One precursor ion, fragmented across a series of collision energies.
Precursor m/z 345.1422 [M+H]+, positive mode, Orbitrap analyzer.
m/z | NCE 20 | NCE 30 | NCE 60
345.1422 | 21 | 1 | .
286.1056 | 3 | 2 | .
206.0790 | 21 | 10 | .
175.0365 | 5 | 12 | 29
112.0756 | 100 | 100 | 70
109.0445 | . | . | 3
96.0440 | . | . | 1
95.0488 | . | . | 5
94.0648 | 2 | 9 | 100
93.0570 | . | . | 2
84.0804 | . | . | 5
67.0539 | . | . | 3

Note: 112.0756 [C6H10NO+] is the top peak at low CE, replaced by 94.0648 [C6H8N+] once the energy is high.
{"fragments": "206.0790 C9H11F3NO+, 175.0365 C8H6F3O+, 112.0756 C6H10NO+, 94.0648 C6H8N+", "formula": "C16H19F3N2O3", "smiles": "CN(Cc1ccc(OC(F)(F)F)cc1)C(=O)C1CC2OCCC2N1"}
